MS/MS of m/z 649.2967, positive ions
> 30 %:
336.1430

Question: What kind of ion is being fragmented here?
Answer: [2M+Na]+
Question: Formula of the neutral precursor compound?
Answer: C16H19N5O2
Question: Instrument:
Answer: Bruker timsTOF Pro 2
Question: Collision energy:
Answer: 20/40/60 eV combined
Question: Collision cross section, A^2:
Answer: 203.5
